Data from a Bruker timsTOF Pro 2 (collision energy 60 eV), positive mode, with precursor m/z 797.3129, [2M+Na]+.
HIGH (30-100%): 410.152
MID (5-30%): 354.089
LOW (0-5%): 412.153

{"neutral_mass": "387.1617", "formula": "C20H25N3O3S", "rdbe": "10"}
